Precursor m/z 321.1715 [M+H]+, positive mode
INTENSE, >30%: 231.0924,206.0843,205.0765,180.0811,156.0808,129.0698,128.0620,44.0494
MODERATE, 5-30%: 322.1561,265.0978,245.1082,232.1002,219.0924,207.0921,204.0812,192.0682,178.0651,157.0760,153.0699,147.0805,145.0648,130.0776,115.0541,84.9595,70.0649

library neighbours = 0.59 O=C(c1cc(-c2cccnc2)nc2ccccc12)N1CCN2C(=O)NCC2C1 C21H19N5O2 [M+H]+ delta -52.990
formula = C19H20N4O
smiles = NC(=O)c1cccc2cn(-c3ccc(C4CCCNC4)cc3)nc12
name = Niraparib
instrument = Orbitrap ID-X
collision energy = 75% (normalized)
